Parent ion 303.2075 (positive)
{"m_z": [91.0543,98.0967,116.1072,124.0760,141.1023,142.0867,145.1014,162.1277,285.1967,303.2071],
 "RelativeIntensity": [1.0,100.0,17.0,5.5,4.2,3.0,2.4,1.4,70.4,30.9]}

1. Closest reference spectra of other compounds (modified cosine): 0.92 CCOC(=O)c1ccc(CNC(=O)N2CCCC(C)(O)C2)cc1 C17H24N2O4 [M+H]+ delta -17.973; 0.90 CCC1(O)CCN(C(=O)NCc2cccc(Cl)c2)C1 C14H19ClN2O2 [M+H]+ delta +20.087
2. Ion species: [M+H]+
3. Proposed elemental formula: C18H26N2O2
4. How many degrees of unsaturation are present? 7
5. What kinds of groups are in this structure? alcohol; urea; benzene ring; piperidine
6. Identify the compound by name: 3-hydroxy-3-methyl-N-[(1-phenylcyclobutyl)methyl]piperidine-1-carboxamide
7. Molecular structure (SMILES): CC1(O)CCCN(C(=O)NCC2(c3ccccc3)CCC2)C1
8. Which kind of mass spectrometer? Bruker timsTOF Pro 2
9. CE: 20 eV
10. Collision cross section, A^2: 169.9
